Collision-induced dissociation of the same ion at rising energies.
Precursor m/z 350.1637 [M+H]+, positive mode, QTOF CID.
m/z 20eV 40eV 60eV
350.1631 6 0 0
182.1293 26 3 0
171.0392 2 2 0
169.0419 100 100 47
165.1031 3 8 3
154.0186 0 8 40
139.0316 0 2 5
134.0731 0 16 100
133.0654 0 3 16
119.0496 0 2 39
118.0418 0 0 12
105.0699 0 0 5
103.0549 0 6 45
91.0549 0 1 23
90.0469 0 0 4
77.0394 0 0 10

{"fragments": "182.1293 C9H16N3O+; 169.0419 C9H10ClO+; 133.0654 C9H9O+; 119.0496 C8H7O+; 103.0549 C8H7+; 91.0549 C7H7+", "formula": "C18H24ClN3O2", "smiles": "COc1ccc(C(C)NC2CCC(Cc3nnc(C)o3)C2)cc1Cl"}
